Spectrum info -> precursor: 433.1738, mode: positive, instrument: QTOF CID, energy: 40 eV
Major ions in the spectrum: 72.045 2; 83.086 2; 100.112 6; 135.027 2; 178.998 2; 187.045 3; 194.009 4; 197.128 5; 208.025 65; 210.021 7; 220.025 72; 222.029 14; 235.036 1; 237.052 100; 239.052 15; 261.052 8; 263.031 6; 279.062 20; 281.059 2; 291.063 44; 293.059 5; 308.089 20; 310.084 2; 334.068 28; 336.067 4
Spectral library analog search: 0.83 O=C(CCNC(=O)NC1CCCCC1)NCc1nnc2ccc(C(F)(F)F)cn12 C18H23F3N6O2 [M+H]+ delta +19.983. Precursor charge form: [M+H]+. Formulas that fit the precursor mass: C14H26ClN10O2P (-0.3 ppm), C21H28N4O2S2 (+2.7 ppm), C19H32Cl2F2O4 (+4.5 ppm), C23H26ClF5 (+5.1 ppm), C19H29ClF4O4 (-5.8 ppm); 191 CHNOPSFCl formulas within 10 ppm. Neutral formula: C21H28N4O2S2. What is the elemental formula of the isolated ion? C21H29N4O2S2+. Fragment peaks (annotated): 334.068 C15H16N3O2S2+; 308.089 C14H18N3OS2+; 291.063 C14H15N2OS2+; 279.062 C13H15N2OS2+; 261.052 C13H13N2S2+; 237.052 C11H13N2S2+; 220.025 C11H10NS2+; 208.025 C10H10NS2+. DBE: 10. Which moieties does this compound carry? amide, urea, thiophene, thiazole. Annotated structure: Cc1nc(-c2cc3c(s2)CCN(C(=O)CCNC(=O)NC2CCCCC2)C3)cs1.
